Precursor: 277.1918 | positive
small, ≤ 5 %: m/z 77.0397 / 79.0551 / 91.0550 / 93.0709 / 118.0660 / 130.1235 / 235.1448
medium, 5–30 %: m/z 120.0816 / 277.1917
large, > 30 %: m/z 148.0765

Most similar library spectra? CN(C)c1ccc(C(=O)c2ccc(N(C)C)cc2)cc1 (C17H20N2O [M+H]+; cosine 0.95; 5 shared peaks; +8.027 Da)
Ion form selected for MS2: [M+H]+
Elemental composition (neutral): C16H24N2O2
Candidate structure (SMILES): CC(C)OC1CC(NC(=O)c2cc3c([nH]2)CCCC3)C1
MS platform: Bruker timsTOF Pro 2
Collision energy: stepped 20/40/60 eV
Collision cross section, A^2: 171.6
